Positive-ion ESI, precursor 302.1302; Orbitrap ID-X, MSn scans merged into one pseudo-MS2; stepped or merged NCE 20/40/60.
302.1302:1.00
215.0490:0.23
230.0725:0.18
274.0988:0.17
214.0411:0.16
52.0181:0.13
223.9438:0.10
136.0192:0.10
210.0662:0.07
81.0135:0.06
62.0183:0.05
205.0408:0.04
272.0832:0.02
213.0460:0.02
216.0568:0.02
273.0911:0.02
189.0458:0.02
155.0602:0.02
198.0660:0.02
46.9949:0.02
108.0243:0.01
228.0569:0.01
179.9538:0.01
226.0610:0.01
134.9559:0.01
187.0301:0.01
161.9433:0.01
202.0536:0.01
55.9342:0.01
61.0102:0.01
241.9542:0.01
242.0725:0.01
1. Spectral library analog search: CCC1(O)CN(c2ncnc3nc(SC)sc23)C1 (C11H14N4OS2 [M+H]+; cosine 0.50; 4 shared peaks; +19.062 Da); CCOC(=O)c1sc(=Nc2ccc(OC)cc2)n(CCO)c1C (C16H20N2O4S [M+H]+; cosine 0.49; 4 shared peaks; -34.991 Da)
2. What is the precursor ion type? [M+H]+
3. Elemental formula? C16H16FN3O2
4. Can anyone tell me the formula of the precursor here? C16H17FN3O2+
5. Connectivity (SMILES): CCn1cc(C#N)c(=O)c2cc(F)c(N3CCOCC3)cc21
